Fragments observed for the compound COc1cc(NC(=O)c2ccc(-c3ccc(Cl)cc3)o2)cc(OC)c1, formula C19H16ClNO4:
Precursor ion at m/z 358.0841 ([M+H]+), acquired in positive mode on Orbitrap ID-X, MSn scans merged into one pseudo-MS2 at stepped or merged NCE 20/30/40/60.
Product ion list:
89.0385:7 95.0491:15 97.0283:13 98.9995:8 99.0440:13 112.0518:15 115.0542:40 116.0620:32 122.0361:22 125.0596:12 140.0468:7 144.0569:45 149.0152:77 151.0309:10 155.0702:100 179.0260:60 180.0656:58 205.0052:36 358.0842:15
